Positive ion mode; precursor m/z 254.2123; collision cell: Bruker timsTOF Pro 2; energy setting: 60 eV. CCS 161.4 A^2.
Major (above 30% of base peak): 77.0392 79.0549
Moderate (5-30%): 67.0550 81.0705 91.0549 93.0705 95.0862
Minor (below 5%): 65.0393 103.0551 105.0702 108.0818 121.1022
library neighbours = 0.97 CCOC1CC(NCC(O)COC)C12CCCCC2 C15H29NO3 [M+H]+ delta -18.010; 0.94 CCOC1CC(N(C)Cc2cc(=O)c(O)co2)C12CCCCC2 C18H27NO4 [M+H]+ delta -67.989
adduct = [M+H]+
neutral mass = 253.2042
candidate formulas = C15H27NO2 (+3.3 ppm), C8H24FN7O (+9.4 ppm)
formula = C15H27NO2
fragments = 91.0549 C7H7+; 79.0549 C6H7+; 77.0392 C6H5+
smiles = CCOC1CC(NC2CCOC2)C12CCCCC2
